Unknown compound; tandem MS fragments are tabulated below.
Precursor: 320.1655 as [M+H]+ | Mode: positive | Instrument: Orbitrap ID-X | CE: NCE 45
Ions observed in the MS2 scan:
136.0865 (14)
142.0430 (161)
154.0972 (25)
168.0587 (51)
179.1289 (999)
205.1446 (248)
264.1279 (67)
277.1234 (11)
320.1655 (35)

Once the [M+H]+ adduct is accounted for, M = 320.1655 - 1.0073 = 319.1582 Da.
Only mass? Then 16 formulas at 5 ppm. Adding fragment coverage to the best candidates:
C8H20F3N7O3 +0.8 ppm, 98%
C14H21N7S +1.0 ppm, 98%
C11H22FN7OS -2.6 ppm, 100%
C12H23FN5O2P +2.8 ppm, 100%
Coverage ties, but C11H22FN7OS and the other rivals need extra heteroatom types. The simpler C14H21N7S is right (+1.0 ppm; RDBE 8).
Sub-formulas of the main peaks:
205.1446 C11H17N4+, loss of C3H5N3S
179.1289 C9H15N4+, loss of C5H7N3S
168.0587 C7H10N3S+, loss of C7H12N4
142.0430 C5H8N3S+, loss of C9H14N4
Annotated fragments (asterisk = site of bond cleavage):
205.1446 *CCN(CC*)c1nc(C)cc(N(C)C)n1
168.0587 *CCN(CC*)c1nnc(C)s1
The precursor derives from N,N,6-Trimethyl-2-[4-(5-methyl-1,3,4-thiadiazol-2-yl)piperazin-1-yl]pyrimidin-4-amine (C14H21N7S), SMILES Cc1cc(N(C)C)nc(N2CCN(c3nnc(C)s3)CC2)n1.
